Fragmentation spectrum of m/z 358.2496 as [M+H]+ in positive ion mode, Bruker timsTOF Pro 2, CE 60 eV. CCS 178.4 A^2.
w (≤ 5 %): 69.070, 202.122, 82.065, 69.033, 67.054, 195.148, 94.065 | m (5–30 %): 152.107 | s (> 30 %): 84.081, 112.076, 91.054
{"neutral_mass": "357.2416", "formula": "C21H31N3O2", "groups": "amide, tertiary amine, benzene ring, piperidine", "smiles": "CN(C)C1CCCN(C(=O)C2CCCN(C(=O)Cc3ccccc3)C2)C1"}
